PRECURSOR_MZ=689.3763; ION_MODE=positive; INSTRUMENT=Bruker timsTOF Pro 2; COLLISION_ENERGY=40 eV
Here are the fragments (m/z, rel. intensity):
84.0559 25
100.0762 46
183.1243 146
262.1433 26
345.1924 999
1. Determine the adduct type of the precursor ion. [2M+H]+
2. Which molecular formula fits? C18H24N4O3
3. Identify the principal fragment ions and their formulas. 345.1924 C18H25N4O3+; 183.1243 C8H15N4O+; 100.0762 C5H10NO+
4. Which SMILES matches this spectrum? CCOc1ccc(CC(=O)N2CC(OC)CC2c2nncn2C)cc1
